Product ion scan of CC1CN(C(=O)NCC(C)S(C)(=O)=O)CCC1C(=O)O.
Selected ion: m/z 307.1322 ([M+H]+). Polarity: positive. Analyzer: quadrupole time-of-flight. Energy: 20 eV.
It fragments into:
short (below 5%): m/z 152.071 [C8H10NO2+],98.097 [C6H12N+],289.123 [C12H21N2O4S+]
medium (5-30%): m/z 138.059 [C4H12NO2S+],142.087 [C7H12NO2+],144.103 [C7H14NO2+],124.076 [C7H10NO+],126.092 [C7H12NO+]
tall (above 30% of base peak): m/z 170.082 [C8H12NO3+],307.133 [C12H23N2O5S+]
